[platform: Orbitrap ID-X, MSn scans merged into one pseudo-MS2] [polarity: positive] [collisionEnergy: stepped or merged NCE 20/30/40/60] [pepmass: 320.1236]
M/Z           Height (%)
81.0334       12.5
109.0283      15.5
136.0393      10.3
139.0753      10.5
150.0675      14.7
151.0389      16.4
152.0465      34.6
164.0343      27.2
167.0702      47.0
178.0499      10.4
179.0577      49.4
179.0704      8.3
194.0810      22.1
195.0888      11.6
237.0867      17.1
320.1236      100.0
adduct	[M+H]+
neutral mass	319.1168
formula	C15H17N3O5
fragments	237.0867 C11H13N2O4+, 195.0888 C10H13NO3+, 194.0810 C10H12NO3+, 179.0577 C9H9NO3+, 167.0702 C9H11O3+, 151.0389 C8H7O3+, 150.0675 C9H10O2+, 139.0753 C8H11O2+
smiles	COc1cc(OC)c(OC)cc1C=NNC(=O)c1cc(C)on1
name	5-methyl-N'-(2,4,5-trimethoxybenzylidene)-3-isoxazolecarbohydrazide
